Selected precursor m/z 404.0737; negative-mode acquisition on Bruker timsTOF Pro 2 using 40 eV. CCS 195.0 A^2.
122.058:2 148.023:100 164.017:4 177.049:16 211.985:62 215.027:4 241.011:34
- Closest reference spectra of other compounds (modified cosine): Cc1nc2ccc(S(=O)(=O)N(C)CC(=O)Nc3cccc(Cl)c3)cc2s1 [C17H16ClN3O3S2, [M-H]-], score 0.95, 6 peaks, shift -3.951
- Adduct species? [M-H]-
- So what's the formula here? C18H19N3O4S2
- Peak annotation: 241.011 C9H9N2O2S2-, 211.985 C8H6NO2S2-, 148.023 C8H6NS-
- Functional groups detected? amide, methoxy, sulfonamide, benzene ring, thiazole
- Suggested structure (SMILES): COc1cccc(NC(=O)CN(C)S(=O)(=O)c2ccc3nc(C)sc3c2)c1
